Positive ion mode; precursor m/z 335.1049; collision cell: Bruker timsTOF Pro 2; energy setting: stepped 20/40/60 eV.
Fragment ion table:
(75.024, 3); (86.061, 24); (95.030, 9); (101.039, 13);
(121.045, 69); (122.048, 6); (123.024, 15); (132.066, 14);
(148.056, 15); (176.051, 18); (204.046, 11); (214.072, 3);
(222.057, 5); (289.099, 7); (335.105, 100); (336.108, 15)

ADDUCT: [M+H]+
CANDIDATE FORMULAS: C9H15FN8O3S (+1.3 ppm), C16H15FN2O5 (+3.4 ppm), C12H14N8O2S (+4.7 ppm), C7H14F4N8OS (+8.6 ppm); 88 CHNOPSFCl formulas within 10 ppm
FORMULA: C16H15FN2O5
SMILES: N1(C(=O)Cc2coc(-c3ccc(F)cc3)n2)CCOC(C(=O)O)C1
